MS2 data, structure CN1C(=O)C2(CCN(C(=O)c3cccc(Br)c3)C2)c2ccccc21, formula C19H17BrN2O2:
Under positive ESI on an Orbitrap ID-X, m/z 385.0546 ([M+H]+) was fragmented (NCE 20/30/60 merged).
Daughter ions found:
94.0409	4
172.9593	20
174.0913	2
182.9439	100
186.0913	8
201.1022	11
385.0543	65
